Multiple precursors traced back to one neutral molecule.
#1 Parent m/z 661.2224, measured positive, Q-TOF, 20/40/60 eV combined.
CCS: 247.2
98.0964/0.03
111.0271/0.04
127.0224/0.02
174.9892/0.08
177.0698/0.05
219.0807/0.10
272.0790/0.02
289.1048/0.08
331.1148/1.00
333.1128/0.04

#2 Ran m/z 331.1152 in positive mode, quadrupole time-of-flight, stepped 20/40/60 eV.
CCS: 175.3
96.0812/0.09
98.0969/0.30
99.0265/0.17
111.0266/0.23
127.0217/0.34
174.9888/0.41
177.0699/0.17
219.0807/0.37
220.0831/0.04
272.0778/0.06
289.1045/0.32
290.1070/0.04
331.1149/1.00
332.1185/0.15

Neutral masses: 330.1076 from 661.2224 as [2M+H]+; 330.1079 from 331.1152 as [M+H]+.
1. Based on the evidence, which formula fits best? C14H22N2O3S2
2. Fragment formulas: from the [2M+H]+ precursor, 331.1148 C14H23N2O3S2+, 174.9892 C6H7O2S2+, 111.0271 C6H7S+
3. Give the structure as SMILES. CC(=O)N1CCC(CNS(=O)(=O)c2cc(C)c(C)s2)CC1
